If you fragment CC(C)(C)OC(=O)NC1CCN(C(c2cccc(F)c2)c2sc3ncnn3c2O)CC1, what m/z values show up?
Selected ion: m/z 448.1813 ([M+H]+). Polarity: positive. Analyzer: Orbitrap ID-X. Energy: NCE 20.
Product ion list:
strong (>30%): 101.107 145.097 348.129 248.029 392.119
medium (5-30%): 84.081
